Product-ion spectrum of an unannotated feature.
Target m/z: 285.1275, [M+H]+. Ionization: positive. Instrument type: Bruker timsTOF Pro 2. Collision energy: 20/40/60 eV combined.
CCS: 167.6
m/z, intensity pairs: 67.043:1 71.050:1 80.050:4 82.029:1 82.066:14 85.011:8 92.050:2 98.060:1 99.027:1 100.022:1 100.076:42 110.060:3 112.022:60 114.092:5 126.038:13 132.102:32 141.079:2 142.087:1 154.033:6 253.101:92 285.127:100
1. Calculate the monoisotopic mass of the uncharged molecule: 284.1195
2. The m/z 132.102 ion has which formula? C6H14NO2+
3. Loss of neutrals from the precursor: CH4O (methanol) to 253.101
4. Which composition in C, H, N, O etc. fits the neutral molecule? C13H20N2O3S
5. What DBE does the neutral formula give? 5
6. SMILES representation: COCC1CC(O)CN1C(=O)CCc1scnc1C
